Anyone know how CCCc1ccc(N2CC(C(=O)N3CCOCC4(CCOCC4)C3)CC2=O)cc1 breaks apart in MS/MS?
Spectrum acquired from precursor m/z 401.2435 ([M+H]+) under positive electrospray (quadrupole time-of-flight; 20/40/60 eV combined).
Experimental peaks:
Major (>30%): [401.2455 [C23H33N2O4+], 148.1131 [C10H14N+]]
Moderate (5-30%): [254.1397 [C13H20NO4+], 119.0736 [C8H9N+]]
Collision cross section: 204.7
